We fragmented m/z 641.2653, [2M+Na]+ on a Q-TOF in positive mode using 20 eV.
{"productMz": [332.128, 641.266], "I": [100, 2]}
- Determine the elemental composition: C16H20FNO4
